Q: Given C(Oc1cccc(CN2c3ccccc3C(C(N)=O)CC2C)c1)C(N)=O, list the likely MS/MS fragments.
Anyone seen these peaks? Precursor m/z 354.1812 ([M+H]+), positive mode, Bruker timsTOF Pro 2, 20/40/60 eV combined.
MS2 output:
INTENSE: 107.050 [C7H7O+], 164.071 [C9H10NO2+], 309.161 [C19H21N2O2+]
MODERATE: 77.039 [C6H5+], 120.081 [C8H10N+], 130.065 [C9H8N+], 144.081 [C10H10N+], 146.097 [C10H12N+], 158.097 [C11H12N+], 251.130 [C17H17NO+], 354.182 [C20H24N3O3+]
FAINT: 222.128 [C16H16N+]
CCS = 178.1
